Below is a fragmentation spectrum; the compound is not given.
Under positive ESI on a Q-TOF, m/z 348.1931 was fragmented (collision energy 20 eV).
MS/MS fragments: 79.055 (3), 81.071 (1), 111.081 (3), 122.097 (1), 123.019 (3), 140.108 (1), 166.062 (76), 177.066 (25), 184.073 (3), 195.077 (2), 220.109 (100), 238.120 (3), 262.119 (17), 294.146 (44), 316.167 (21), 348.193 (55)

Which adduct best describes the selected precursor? [M+H]+
Mass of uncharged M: 347.1845
Elemental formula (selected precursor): C18H26N3O4+
Product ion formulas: 294.146 C14H20N3O4+, 220.109 C11H14N3O2+, 166.062 C7H8N3O2+
Peak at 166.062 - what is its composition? C7H8N3O2+
The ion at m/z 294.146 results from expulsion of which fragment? C4H6
Which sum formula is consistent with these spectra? C18H25N3O4
What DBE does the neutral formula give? 8
Which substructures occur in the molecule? amide; methoxy; morpholine
Proposed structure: COC1CCC2OCCN(C(=O)c3cnc(OCC4CC4)cn3)C2C1
